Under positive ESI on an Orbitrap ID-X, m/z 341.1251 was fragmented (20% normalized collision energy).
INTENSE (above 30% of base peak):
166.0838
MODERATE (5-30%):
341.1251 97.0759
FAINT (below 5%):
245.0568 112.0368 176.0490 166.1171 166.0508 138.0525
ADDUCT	[M+H]+
FORMULA	C12H19F3N4O2S
SMILES	Cc1cnn(C)c1S(=O)(=O)NC1CCN(CC(F)(F)F)CC1
